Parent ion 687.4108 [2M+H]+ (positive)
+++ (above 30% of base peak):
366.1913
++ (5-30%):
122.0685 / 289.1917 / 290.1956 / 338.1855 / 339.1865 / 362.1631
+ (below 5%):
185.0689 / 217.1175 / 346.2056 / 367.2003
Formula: C18H25N5O2
Precursor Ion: C36H51N10O4+
Groups: methoxy, benzene ring
Smiles: COc1ccccc1Cn1nnnc1N1CCOCC(C2CCC2)C1
Instrument: Bruker timsTOF Pro 2
Collision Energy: 40 eV
Ccs: 254.0
